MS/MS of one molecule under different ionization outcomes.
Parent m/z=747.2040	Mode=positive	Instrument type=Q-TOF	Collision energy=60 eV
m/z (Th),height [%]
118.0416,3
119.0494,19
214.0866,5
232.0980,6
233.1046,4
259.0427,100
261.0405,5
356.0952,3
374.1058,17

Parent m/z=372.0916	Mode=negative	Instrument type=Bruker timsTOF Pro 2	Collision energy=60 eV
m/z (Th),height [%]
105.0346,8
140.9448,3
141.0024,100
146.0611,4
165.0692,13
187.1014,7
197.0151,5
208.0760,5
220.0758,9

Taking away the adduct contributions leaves 373.0984 from 747.2040 as [2M+H]+, 373.0989 from 372.0916 as [M-H]-.
{"formula": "C19H19NO5S", "fragments": "from the [M-H]- precursor, 197.0151 C8H7NO3S-, 187.1014 C12H13NO-, 146.0611 C9H8NO-, 141.0024 C6H5O2S-, 105.0346 C7H5O-", "smiles": "O=C(O)C1CCN(C(=O)c2cccc(CS(=O)(=O)c3ccccc3)c2)C1", "name": "1-{3-[(benzenesulfonyl)methyl]benzoyl}pyrrolidine-3-carboxylic acid"}
